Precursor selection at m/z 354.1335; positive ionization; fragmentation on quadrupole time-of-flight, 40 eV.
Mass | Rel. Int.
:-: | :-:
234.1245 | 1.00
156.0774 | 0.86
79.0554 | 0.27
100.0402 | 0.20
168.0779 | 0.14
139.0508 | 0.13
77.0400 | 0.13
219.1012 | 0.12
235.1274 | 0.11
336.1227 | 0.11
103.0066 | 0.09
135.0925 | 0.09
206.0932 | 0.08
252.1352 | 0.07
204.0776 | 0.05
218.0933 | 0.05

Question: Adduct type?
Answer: [M+H]+
Question: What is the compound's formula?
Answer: C15H20ClN5O3
Question: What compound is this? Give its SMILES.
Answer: COc1cc(OC)nc(NC2CC(Cn3cc(Cl)cn3)CC2O)n1
